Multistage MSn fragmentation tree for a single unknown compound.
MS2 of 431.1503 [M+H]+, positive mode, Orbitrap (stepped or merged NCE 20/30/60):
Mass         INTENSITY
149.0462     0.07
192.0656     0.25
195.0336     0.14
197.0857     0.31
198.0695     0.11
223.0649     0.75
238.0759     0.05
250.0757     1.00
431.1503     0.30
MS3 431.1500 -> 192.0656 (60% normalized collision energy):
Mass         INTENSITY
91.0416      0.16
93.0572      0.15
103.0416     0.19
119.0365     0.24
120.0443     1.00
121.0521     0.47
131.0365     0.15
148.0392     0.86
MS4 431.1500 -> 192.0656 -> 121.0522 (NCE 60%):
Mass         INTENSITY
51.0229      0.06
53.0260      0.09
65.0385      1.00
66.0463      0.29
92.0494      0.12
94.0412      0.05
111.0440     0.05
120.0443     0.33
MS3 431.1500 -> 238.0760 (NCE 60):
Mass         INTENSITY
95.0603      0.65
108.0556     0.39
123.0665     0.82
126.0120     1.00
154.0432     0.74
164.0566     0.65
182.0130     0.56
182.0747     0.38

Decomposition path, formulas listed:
C19H23N6O4S+ -(C9H13N5OS)-> C10H10NO3+ -(C3H3O2)-> C7H7NO+
C19H23N6O4S+ -(C10H11NO3)-> C9H12N5OS+
{"formula": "C19H22N6O4S", "name": "N-(3,4-DIMETHOXYPHENYL)-2-[3-OXO-7-(THIOMORPHOLIN-4-YL)-2H,3H-[1,2,4]TRIAZOLO[4,3-A]PYRIMIDIN-2-YL]ACETAMIDE", "smiles": "COc1ccc(NC(=O)Cn2nc3nc(N4CCSCC4)ccn3c2=O)cc1OC"}
